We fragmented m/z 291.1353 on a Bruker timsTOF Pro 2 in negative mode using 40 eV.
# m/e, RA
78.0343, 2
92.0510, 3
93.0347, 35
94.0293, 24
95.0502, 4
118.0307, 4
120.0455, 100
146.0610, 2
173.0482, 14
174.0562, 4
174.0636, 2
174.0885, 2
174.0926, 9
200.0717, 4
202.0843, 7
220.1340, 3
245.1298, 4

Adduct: [M-H]-
Formula: C15H20N2O4
Fragments: 174.0926 C11H12NO-, 173.0482 C10H7NO2-, 120.0455 C7H6NO-, 94.0293 C5H4NO-, 93.0347 C6H5O-
Smiles: CN(C)CC1(C(=O)N2CCc3occc3C2C(=O)O)CC1
